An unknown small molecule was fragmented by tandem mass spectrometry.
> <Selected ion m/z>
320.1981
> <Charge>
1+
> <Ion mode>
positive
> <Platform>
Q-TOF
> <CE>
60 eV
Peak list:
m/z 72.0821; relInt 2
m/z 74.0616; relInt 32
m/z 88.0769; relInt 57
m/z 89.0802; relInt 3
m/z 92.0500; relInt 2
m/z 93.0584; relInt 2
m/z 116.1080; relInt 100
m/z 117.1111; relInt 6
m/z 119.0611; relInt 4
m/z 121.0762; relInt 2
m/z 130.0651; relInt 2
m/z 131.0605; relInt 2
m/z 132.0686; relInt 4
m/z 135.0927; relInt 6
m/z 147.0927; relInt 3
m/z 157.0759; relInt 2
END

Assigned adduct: [M+H]+. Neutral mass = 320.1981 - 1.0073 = 319.1908 Da.
Note: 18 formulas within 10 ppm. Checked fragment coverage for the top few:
C17H25N3O3 +3.9 ppm, 53%
C12H23F2N7O -7.5 ppm, 50%
C10H22FN9O2 +8.7 ppm, 50%
Top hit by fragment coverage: C17H25N3O3 [+3.9 ppm, RDBE 7]
Product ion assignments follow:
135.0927 C8H11N2+, loss of C9H15NO3
119.0611 C7H7N2+, loss of C10H19NO3
116.1080 C6H14NO+, loss of C11H12N2O2
88.0769 C4H10NO+, loss of C13H16N2O2
74.0616 C3H8NO+, loss of C14H18N2O2
Annotated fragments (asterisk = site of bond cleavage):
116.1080 *CN(CCC)CCO
So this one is 5-{2-[(2-hydroxyethyl)(propyl)amino]acetyl}-4-methyl-2,3,4,5-tetrahydro-1H-1,5-benzodiazepin-2-one, C17H25N3O3, with SMILES CCCN(CCO)CC(=O)N1c2ccccc2NC(=O)CC1C.
